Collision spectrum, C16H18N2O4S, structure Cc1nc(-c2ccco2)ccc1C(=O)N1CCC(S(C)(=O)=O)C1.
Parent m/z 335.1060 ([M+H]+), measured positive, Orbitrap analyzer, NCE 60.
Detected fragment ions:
Ion m/z: 255.1126, 215.0814, 188.0703, 186.0547, 160.0754, 159.0675, 158.0596, 149.0468, 131.0726, 131.0488, 130.0648, 103.0538, 70.0648
RelativeIntensity: 7, 12, 11, 100, 3, 61, 69, 3, 3, 4, 18, 6, 4
